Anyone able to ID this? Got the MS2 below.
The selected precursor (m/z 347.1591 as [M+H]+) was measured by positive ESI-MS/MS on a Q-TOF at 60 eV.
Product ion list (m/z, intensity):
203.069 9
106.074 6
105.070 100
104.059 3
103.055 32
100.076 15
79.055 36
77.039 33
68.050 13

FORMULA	C16H21F3N2O3
SMILES	COC1CNC(C(=O)NCc2ccc(C)cc2OCC(F)(F)F)C1
